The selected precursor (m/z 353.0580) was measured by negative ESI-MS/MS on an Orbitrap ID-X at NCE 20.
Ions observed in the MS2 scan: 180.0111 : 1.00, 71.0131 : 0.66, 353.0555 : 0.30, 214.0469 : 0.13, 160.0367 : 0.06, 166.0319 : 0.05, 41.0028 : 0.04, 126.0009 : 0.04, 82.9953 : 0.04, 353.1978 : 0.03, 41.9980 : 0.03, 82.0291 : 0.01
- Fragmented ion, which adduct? [M-H]-
- Mass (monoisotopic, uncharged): 354.0650
- Formula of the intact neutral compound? C16H13F3N2O2S
- Translate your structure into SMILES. O=C(Nc1ccccc1C(F)(F)F)C1CN(C(=O)c2cccs2)C1
